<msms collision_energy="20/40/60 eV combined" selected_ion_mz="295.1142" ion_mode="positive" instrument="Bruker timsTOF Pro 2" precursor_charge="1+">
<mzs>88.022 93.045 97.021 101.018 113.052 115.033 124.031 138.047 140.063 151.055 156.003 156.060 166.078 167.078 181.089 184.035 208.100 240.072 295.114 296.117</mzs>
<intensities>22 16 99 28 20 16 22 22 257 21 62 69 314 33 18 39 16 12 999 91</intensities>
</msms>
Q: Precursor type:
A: [M+H]+
Q: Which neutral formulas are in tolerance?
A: C12H15FN6S (+2.1 ppm), C10H17F2N4O2P (+4.1 ppm), C14H13F3N4 (-7.8 ppm), C12H12F2N6O (+9.7 ppm); 36 CHNOPSFCl formulas within 10 ppm
Q: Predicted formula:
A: C12H15FN6S
Q: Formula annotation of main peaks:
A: 166.078 C8H9FN3+; 140.063 C6H7FN3+; 97.021 C4H2FN2+
Q: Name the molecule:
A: 4-[4-(3-ethyl-1,2,4-thiadiazol-5-yl)piperazin-1-yl]-6-fluoropyrimidine
Q: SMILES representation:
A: CCc1nsc(N2CCN(c3cc(F)ncn3)CC2)n1
